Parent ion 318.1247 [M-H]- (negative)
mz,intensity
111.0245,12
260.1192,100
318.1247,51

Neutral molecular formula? C16H18FN3O3
Peak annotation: 260.1192 C14H15FN3O-
Propose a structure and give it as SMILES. O=C(COc1ccc(F)cc1)Nc1cnn(C2CCOCC2)c1
Which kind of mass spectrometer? Orbitrap ID-X
Collision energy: 20% (normalized)
